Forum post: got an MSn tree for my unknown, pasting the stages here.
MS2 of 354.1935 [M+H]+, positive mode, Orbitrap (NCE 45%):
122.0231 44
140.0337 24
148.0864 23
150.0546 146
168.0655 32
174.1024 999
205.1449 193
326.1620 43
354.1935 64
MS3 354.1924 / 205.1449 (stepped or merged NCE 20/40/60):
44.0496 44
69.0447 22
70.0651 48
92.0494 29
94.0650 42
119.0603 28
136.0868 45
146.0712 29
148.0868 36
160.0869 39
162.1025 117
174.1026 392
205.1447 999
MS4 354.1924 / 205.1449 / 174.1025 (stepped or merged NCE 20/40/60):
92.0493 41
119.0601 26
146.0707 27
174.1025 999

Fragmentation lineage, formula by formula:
C19H24N5O2+, minus C8H7NO2 gives C11H17N4+, minus CH5N gives C10H12N3+
Give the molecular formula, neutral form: C19H23N5O2
What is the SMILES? CCOc1ncccc1C(=O)N(C)C1CN(c2cc3c(nn2)CCC3)C1
